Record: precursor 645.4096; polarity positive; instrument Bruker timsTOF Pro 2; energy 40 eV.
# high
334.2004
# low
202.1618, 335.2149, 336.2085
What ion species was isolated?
[2M+Na]+
Molecular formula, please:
C18H25N5
Q: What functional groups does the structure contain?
tertiary amine, benzene ring
What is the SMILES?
CN(Cc1nnnn1C1CC1)C1CCC(c2ccccc2)CC1
